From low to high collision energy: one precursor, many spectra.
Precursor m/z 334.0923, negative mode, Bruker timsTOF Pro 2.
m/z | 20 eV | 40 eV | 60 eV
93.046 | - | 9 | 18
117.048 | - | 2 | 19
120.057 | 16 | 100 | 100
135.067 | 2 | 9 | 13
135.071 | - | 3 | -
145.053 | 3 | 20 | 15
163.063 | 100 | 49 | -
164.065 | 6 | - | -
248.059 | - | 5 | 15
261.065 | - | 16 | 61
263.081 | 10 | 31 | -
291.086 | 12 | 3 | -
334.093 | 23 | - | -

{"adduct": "[M-H]-", "fragments": "120.057 C6H6N3-, 93.046 C5H5N2-", "formula": "C15H12F3N5O", "name": "4-{3-[3-(trifluoromethyl)phenyl]-1,2,4-oxadiazol-5-yl}-4,5,6,7-tetrahydro-1H-1,2,3-benzotriazole", "smiles": "FC(F)(F)c1cccc(-c2noc(C3CCCc4[nH]nnc43)n2)c1"}
